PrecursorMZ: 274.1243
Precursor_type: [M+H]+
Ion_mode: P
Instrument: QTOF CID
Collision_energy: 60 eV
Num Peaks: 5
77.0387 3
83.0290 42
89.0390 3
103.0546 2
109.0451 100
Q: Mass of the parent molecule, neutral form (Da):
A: 273.1165
Q: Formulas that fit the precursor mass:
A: C9H16FN7S (-0.6 ppm), C8H18ClF2N5O (+0.8 ppm), C16H16FNO2 (+1.9 ppm), C11H17ClFN5 (+5.0 ppm), C8H15N7O4 (-5.6 ppm); 21 CHNOPSFCl formulas within 10 ppm
Q: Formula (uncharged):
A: C16H16FNO2
Q: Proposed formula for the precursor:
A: C16H17FNO2+
Q: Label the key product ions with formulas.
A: 109.0451 C7H6F+, 89.0390 C7H5+, 77.0387 C6H5+
Q: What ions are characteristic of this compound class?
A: 109.0451 = fluorobenzyl, 77.0387 = phenyl
Q: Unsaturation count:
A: 9
Q: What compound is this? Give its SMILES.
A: Cc1ccc(C(=O)NCc2ccc(F)cc2)cc1CO
